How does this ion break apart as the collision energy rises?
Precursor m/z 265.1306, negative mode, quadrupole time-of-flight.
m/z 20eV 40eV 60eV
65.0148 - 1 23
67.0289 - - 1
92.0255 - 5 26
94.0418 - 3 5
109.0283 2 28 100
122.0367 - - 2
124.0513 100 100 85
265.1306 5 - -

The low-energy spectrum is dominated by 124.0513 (C5H6N3O-), the high-energy spectrum by 109.0283 (C6H5O2-).
Question: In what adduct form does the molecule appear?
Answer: [M-H]-
Question: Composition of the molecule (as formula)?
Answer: C12H18N4O3
Question: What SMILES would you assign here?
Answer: COc1nccc(NC(=O)NCC2CCOCC2)n1
